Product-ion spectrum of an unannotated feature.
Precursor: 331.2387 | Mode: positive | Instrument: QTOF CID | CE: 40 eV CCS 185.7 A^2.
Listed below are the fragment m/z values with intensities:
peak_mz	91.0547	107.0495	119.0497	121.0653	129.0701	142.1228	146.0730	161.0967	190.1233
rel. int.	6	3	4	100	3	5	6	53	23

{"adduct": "[M+H]+", "formula": "C20H30N2O2", "smiles": "COc1ccc(C2CCCN2CCC(=O)NC2CCCCC2)cc1", "name": "N-cyclohexyl-3-[2-(4-methoxyphenyl)pyrrolidin-1-yl]propanamide"}
